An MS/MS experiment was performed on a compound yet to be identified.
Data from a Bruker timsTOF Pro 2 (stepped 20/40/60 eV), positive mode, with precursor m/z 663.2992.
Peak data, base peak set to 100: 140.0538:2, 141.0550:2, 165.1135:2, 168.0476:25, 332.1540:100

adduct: [2M+H]+
formula: C16H21N5OS
smiles: CCCc1nc(C)c(C(=O)N2CCN(c3ncccn3)CC2)s1
